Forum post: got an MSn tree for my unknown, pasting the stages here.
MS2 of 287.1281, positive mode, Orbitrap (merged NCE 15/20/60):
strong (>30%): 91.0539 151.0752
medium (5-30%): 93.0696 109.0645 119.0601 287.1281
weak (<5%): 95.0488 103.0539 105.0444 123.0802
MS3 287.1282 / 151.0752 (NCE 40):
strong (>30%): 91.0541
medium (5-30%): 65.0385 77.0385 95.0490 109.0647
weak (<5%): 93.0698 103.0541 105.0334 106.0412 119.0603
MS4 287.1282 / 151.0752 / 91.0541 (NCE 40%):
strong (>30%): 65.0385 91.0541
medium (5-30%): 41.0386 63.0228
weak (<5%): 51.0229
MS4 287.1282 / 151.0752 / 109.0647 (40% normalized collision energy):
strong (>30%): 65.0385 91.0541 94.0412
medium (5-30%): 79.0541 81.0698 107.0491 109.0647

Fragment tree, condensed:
C17H19O4+, minus C8H8O2 gives C9H11O2+, minus C2H4O2 gives C7H7+
C17H19O4+, minus C8H8O2 gives C9H11O2+, minus C2H2O gives C7H9O+
- PRECURSOR_TYPE: [M+H]+
- Based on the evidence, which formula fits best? C17H18O4
- Predicted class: Phenylpropanoids and polyketides > Linear 1,3-diarylpropanoids
- Which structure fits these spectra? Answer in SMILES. COc1cccc(OC)c1CCC(=O)c1ccc(O)cc1
- Proposed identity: Cochinchinenin A
